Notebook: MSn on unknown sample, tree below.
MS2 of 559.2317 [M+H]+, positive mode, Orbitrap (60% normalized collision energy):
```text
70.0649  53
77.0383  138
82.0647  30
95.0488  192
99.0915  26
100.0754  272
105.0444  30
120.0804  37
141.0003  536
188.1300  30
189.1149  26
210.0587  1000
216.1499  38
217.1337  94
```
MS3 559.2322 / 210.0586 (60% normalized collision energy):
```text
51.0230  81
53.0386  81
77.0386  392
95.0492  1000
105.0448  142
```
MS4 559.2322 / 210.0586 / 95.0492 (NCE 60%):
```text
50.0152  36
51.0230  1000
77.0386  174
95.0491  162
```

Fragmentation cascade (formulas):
C26H35N6O6S+, minus C16H23N5O4 gives C10H12NO2S+
formula: C26H34N6O6S
smiles: NC(N)=NCCCCC(=O)Nc1ccc(CC(NC(=O)C2CCCN2S(=O)(=O)c2ccccc2)C(=O)O)cc1
